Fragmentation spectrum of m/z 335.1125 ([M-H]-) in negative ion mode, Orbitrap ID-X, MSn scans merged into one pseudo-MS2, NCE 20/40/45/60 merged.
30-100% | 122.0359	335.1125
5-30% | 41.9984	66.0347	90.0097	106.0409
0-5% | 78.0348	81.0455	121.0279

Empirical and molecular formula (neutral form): C16H15F3N4O
Putative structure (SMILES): Cc1cc(-c2nc(C(C)(C)c3cccc(C(F)(F)F)c3)no2)n[nH]1
